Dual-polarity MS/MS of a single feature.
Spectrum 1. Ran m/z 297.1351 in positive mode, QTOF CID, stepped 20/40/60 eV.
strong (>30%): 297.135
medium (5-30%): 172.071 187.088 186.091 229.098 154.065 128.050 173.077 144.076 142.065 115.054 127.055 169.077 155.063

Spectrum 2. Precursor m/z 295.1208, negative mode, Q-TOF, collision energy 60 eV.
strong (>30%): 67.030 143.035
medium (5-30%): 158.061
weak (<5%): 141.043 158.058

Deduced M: 296.1278 from 297.1351 as [M+H]+; 296.1281 from 295.1208 as [M-H]-.
Formula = C16H16N4O2
Fragments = from the [M+H]+ precursor, 229.098 C13H13N2O2+, 187.088 C11H11N2O+, 154.065 C11H8N+, 142.065 C10H8N+, 128.050 C9H6N+
Smiles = COc1cc(CNC(=O)Cn2cccn2)c2ccccc2n1
Name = N-[(2-methoxyquinolin-4-yl)methyl]-2-(1H-pyrazol-1-yl)acetamide
